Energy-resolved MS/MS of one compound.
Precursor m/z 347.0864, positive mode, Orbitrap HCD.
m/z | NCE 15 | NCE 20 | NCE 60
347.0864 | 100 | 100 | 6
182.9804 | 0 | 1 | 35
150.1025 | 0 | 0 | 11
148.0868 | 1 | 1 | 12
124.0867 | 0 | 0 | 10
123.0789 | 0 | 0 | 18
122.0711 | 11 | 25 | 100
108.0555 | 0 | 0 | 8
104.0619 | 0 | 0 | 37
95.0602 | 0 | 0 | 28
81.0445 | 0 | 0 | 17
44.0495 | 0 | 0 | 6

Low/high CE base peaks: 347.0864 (C16H20BrN4+) / 122.0711 (C6H8N3+).
{"adduct": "[M+H]+", "fragments": "182.9804 C8H8Br+, 150.1025 C8H12N3+, 148.0868 C8H10N3+, 124.0867 C6H10N3+, 123.0789 C6H9N3+, 122.0711 C6H8N3+, 104.0619 C8H8+, 95.0602 C5H7N2+", "formula": "C16H19BrN4", "smiles": "Brc1ccc(CCN2CCN(c3ccncn3)CC2)cc1"}
